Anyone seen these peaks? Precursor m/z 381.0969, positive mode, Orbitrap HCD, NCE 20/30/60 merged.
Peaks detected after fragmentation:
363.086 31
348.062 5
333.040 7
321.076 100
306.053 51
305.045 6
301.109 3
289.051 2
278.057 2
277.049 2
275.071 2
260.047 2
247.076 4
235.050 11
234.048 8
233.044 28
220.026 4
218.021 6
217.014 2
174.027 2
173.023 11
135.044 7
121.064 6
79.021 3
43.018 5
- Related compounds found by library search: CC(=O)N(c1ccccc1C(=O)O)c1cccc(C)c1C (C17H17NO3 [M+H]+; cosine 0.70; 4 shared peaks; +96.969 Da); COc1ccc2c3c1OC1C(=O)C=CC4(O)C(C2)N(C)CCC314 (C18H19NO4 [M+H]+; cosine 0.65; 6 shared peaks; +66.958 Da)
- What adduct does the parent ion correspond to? [M+H-H2O]+
- Possible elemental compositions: C21H18O8 (+0.1 ppm), C11H22ClF3N4O4S (-0.1 ppm), C10H20ClF4N6O2P (-2.0 ppm), C12H23ClF4N4S2 (+3.3 ppm); 104 CHNOPSFCl formulas within 5 ppm
- Write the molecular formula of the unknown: C21H18O8
- Losses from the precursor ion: H2O (water) to 363.086
- Which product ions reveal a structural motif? 135.044 = methylenedioxybenzyl or methoxybenzoyl
- Class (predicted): Benzenoids > Naphthacenes
- Predicted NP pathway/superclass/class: Polyketides; Polycyclic aromatic polyketides
- Which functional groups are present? ketone; phenol; alcohol; methoxy; benzene ring
- SMILES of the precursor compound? COc1cccc2c1C(=O)c1c(O)c3c(c(O)c1C2=O)CC(O)(C(C)=O)CC3O
- What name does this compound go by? Daunomycinone
